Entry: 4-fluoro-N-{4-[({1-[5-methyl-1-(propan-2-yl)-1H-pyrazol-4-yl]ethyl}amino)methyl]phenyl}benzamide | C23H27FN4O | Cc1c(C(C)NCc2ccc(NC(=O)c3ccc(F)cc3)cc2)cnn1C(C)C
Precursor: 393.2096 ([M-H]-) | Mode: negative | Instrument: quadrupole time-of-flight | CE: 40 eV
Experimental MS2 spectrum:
ProductMz = 95.0310 118.0297 123.0935 227.0755 241.0791 243.0944 269.1095 351.1623 393.2108
Height = 177 80 23 1000 292 240 38 176 761
label = [C6H4F-] [C7H4NO-] - - [C14H10FN2O-] [C14H12FN2O-] [C16H14FN2O-] [C20H20FN4O-] [C23H26FN4O-]
